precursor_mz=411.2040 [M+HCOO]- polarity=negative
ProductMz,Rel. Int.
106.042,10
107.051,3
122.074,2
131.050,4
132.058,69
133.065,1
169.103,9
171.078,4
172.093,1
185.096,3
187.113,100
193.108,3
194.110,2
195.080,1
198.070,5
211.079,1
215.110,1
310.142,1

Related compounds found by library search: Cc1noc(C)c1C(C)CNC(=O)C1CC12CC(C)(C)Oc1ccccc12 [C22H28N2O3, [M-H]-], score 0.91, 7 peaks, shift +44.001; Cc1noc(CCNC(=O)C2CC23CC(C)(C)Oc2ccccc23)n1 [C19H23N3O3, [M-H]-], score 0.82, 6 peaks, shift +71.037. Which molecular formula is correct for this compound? C21H26N4O2. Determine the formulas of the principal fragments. 187.113 C13H15O-, 185.096 C13H13O-, 169.103 C13H13-, 132.058 C7H6N3-, 131.050 C9H7O-, 106.042 C5H4N3-. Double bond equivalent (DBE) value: 11. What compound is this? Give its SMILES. CC1(C)CC2(CC2C(=O)NCc2nnc3n2CCCC3)c2ccccc2O1. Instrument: Bruker timsTOF Pro 2. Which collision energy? 60 eV. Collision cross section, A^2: 201.0.
